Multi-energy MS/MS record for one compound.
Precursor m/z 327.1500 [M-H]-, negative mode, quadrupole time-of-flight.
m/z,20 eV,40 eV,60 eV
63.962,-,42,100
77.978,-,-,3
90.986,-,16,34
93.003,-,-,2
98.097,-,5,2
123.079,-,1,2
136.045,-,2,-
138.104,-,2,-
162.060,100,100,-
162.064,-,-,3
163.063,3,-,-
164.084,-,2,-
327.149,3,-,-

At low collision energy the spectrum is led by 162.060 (C6H12NO2S-); at high energy, 63.962 (O2S-) takes over.
- Annotate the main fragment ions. 162.060 C6H12NO2S-, 90.986 C2H3O2S-, 63.962 O2S-
- Give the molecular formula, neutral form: C14H24N4O3S
- Structure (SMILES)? CC1CN(C(=O)Nc2cn(C)nc2C(C)C)CCS(=O)(=O)C1
